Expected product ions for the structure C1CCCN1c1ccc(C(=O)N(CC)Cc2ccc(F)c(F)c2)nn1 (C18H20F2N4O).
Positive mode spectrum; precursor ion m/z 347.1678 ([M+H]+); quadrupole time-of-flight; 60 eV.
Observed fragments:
148.0794  0.06
131.0604  0.03 = C8H7N2+
127.0359  1.00 = C7H5F2+
121.0801  0.02
120.0810  0.12
120.0561  0.02 = C6H6N3+
107.0289  0.06 = C7H4F+
104.0499  0.02
101.0202  0.09
91.0542  0.03 = C7H7+
81.0449  0.03 = C4H5N2+
78.0336  0.04
77.0387  0.05 = C6H5+
CCS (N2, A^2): 183.9
